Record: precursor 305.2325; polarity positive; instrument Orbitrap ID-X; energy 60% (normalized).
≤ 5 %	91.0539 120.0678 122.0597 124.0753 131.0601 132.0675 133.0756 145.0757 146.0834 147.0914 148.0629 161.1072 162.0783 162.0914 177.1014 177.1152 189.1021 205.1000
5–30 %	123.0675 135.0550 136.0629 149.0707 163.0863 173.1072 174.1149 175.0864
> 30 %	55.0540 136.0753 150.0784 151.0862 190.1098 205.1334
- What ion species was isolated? [M+H]+
- Theoretical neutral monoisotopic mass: 304.2263
- What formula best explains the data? C17H28N4O
- What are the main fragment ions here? 205.1334 C12H17N2O+; 190.1098 C11H14N2O+; 174.1149 C11H14N2+; 151.0862 C8H11N2O+; 150.0784 C8H10N2O+; 136.0753 C8H10NO+; 135.0550 C7H7N2O+; 55.0540 C4H7+
- Canonical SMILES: COc1cc(N2CCC(N3CCN(C)CC3)CC2)ccc1N
